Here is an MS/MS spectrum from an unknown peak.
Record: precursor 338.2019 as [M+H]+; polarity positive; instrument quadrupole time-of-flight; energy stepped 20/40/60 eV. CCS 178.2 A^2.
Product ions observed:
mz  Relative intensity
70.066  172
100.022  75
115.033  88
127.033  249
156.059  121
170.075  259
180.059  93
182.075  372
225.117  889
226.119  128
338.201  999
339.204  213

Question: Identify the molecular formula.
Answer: C16H27N5OS
Question: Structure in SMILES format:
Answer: CCc1nsc(N2CCCN(CC(=O)N(C)CC3CC3)CC2)n1
Question: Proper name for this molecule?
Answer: N-(cyclopropylmethyl)-2-[4-(3-ethyl-1,2,4-thiadiazol-5-yl)-1,4-diazepan-1-yl]-N-methylacetamide
